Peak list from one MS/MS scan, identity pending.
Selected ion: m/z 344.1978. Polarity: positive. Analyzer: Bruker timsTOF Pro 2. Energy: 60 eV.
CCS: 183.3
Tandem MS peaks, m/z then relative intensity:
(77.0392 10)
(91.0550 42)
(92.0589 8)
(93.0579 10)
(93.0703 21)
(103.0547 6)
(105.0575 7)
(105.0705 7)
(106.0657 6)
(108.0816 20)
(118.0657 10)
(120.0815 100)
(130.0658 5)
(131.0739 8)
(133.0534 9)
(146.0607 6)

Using [M+H]+, the arithmetic 344.1978 - 1.0073 gives 343.1905 Da for M.
Elemental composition C19H25N3O3 (+2.7 ppm, RDBE 9), picked from 40 formulas within 10 ppm.
Fragment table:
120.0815 C8H10N+, loss of C11H16N2O3
118.0657 C8H8N+, loss of C11H18N2O3
108.0816 C7H10N+, loss of C12H16N2O3
93.0703 C7H9+, loss of C12H17N3O3
93.0579 C6H7N+, loss of C13H19N2O3
91.0550 C7H7+, loss of C12H19N3O3; benzyl/tropylium
77.0392 C6H5+, loss of C13H21N3O3; phenyl
Structural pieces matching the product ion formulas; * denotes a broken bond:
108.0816 *Cc1cccc(N*)c1
93.0703 *Cc1cccc(*)c1
93.0579 *Nc1cccc(*)c1
91.0550 *Cc1cccc(*)c1
Identification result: N-{3-[(3,5-dimethyl-1H-pyrazol-1-yl)methyl]phenyl}-2-[(oxolan-2-yl)methoxy]acetamide (C19H25N3O3) with SMILES Cc1cc(C)n(Cc2cccc(NC(=O)COCC3CCCO3)c2)n1.
